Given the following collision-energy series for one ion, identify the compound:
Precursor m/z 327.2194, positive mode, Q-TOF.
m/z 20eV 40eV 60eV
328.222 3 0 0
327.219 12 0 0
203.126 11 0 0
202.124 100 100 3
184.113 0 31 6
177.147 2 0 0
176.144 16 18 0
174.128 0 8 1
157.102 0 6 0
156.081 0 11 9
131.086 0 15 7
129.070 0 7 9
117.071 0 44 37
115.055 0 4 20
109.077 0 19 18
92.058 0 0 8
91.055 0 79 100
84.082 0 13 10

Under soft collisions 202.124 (C13H16NO+) leads; under hard collisions 91.055 (C7H7+) leads.
Question: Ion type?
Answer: [M+H]+
Question: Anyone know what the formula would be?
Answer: C19H26N4O
Question: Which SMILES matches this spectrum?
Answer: Cn1cc(CCNC(=O)N2CCCCC2Cc2ccccc2)cn1
Question: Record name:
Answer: 2-benzyl-N-[2-(1-methyl-1H-pyrazol-4-yl)ethyl]piperidine-1-carboxamide
